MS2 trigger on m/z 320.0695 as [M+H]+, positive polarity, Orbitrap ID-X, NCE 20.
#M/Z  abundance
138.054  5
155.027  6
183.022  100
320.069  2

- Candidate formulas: C9H11ClF5N5 (-0.3 ppm), C10H17F3NO3PS (+1.1 ppm), C14H13N3O4S (-1.4 ppm); 34 CHNOPSFCl formulas within 5 ppm
- Based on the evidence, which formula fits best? C14H13N3O4S
- Total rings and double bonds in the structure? 10
- Identify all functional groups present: amide; thioether; benzene ring; pyrimidine
- Output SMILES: Cc1cc(=O)nc(SCC(=O)Nc2ccc3c(c2)OCO3)[nH]1
- Can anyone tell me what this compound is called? N-(1,3-benzodioxol-5-yl)-2-[(4-hydroxy-6-methyl-2-pyrimidinyl)sulfanyl]acetamide
